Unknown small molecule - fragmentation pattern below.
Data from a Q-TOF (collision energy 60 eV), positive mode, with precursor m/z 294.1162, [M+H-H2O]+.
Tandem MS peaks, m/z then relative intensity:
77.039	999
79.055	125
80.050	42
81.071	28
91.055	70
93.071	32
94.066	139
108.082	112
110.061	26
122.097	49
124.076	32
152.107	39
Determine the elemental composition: C15H21NO4S
Can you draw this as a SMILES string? O=S(=O)(c1ccccc1)N1CCOCC1C1CCCC1O
So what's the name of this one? 2-[4-(benzenesulfonyl)morpholin-3-yl]cyclopentan-1-ol
